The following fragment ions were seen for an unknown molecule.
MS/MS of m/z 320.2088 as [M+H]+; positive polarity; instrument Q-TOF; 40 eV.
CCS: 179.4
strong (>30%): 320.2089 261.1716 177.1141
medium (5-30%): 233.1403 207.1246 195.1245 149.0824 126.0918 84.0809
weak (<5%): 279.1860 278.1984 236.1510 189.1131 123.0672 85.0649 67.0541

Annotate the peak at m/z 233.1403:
C12H17N4O+
Predicted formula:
C16H25N5O2
Substructures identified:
amide, aniline nitrogen, piperidine, pyrimidine
So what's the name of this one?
N-(1-{4-[(oxan-3-yl)amino]pyrimidin-2-yl}piperidin-3-yl)acetamide
Annotated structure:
C1C(NC(C)=O)CCCN1c1nccc(NC2CCCOC2)n1
